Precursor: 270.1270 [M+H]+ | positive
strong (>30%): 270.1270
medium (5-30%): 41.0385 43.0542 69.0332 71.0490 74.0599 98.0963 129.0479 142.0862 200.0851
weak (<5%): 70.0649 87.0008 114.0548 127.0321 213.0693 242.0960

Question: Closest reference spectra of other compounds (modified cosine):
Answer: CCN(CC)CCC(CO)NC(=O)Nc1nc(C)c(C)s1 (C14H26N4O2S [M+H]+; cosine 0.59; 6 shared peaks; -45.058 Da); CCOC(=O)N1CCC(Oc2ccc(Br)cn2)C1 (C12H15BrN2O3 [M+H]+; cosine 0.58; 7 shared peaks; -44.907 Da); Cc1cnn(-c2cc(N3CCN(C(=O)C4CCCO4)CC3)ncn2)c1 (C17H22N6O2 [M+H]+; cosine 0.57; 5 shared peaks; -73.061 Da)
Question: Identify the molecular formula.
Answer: C12H19N3O2S
Question: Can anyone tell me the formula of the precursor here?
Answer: C12H20N3O2S+
Question: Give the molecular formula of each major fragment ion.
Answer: 200.0851 C8H14N3OS+; 142.0862 C7H12NO2+; 129.0479 C5H9N2S+; 98.0963 C6H12N+; 74.0599 C3H8NO+; 71.0490 C4H7O+; 43.0542 C3H7+; 41.0385 C3H5+
Question: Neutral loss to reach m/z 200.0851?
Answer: C4H6O
Question: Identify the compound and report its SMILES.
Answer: CCN(C(=O)c1nnc(C(C)C)s1)C1CCOC1
Question: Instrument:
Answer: Orbitrap ID-X
Question: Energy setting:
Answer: NCE 20/30/60 merged
